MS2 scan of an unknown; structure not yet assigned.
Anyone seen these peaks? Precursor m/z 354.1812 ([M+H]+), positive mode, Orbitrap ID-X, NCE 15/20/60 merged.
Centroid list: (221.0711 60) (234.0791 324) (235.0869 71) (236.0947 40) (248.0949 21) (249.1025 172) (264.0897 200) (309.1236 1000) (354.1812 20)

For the [M+H]+ case the neutral comes to 354.1812 - 1.0073 = 353.1739 Da.
Mass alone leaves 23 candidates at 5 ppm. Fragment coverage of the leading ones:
C20H23N3O3 -0.1 ppm, 100%
C12H24F5N3O3 +0.4 ppm, 100%
C10H21F2N9O3 +1.1 ppm, 81%
C12H27N5O5S +1.8 ppm, 74%
Equal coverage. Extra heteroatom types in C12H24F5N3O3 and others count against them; C20H23N3O3 stands (-0.1 ppm, RDBE 11).
Diagnostic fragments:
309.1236 C18H17N2O3+, loss of dimethylamine or ethylamine (C2H7N)
264.0897 C16H12N2O2+, loss of C4H12NO
249.1025 C16H13N2O+, loss of C4H11NO2
235.0869 C15H11N2O+, loss of C5H13NO2
234.0791 C15H10N2O+, loss of C5H14NO2
Which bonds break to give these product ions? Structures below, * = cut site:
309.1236 *Cc1c(OC)cc(-c2cn(C)c(=O)c3cnccc23)cc1OC
Candidate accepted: c1cncc2c(=O)n(C)cc(-c3cc(OC)c(CN(C)C)c(OC)c3)c12, C20H23N3O3.
Class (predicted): Pyridines and derivatives / Phenylpyridines
